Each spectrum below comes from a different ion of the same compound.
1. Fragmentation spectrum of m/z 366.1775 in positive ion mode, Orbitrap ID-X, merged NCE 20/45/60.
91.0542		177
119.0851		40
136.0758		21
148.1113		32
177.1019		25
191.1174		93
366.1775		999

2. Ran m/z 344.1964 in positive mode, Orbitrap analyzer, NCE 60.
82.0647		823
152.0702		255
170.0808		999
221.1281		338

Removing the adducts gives 343.1883 from 366.1775 as [M+Na]+; 343.1891 from 344.1964 as [M+H]+.
Q: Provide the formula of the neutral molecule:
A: C19H25N3O3
Q: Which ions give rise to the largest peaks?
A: from the [M+Na]+ precursor, 191.1174 C11H15N2O+, 148.1113 C10H14N+, 91.0542 C7H7+
Q: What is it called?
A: 1-(2-METHOXYPHENYL)-4-[5-METHYL-2-(PROPAN-2-YL)-1,3-OXAZOLE-4-CARBONYL]PIPERAZINE
Q: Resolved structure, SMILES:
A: COc1ccccc1N1CCN(C(=O)c2nc(C(C)C)oc2C)CC1
